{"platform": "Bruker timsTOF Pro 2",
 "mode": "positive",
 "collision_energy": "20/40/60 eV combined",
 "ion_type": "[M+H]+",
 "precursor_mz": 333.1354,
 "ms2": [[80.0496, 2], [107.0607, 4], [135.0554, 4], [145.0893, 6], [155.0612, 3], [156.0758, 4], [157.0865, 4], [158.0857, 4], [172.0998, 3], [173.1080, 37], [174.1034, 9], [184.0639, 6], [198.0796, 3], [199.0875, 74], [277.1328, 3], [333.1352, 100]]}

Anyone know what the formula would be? C19H16N4O2. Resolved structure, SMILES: Cc1cc(C)c2cc(NC(=O)c3cc(-c4ccco4)[nH]n3)ccc2n1. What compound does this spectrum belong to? N-(2,4-dimethylquinolin-6-yl)-5-(furan-2-yl)-1H-pyrazole-3-carboxamide.
